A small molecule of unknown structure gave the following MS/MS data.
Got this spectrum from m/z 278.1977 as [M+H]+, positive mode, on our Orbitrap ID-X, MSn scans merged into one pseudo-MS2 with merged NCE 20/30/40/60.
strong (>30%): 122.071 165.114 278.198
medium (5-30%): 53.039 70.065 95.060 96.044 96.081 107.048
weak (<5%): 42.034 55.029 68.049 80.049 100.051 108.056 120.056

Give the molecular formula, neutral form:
C14H23N5O
Predicted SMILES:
O=C(CN1CCC(c2ncn[nH]2)CC1)N1CCCCC1
Title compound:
1-(piperidin-1-yl)-2-[4-(4H-1,2,4-triazol-3-yl)piperidin-1-yl]ethan-1-one
